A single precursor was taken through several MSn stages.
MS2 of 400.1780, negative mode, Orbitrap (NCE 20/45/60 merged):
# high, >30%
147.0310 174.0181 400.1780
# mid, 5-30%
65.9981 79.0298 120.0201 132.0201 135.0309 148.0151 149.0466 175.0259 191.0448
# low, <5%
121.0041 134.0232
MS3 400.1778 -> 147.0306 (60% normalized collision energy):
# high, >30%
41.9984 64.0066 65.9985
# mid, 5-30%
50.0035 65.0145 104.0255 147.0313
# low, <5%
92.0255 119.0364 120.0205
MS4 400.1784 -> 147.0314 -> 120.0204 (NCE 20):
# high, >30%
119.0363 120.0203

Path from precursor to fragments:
C23H22N5O2- -(C17H19NO)-> C6H3N4O- -(CHN)-> C5H2N3O-
Question: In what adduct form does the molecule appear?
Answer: [M-H]-
Question: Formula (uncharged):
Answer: C23H23N5O2
Question: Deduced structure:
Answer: O=C(Cn1ncc2c(=O)[nH]cnc21)NC(CCCc1ccccc1)c1ccccc1
